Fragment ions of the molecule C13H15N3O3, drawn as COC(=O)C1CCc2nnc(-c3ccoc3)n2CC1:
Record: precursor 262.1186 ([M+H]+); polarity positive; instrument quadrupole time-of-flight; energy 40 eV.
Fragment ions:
**high (> 30 %)** 202.0984
**mid (5–30 %)** 92.0502 94.0291 109.0766 148.0513 162.0668 174.0669 174.1034 186.0671 187.0745 262.1196
**low (≤ 5 %)** 230.0932
Collision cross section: 156.9
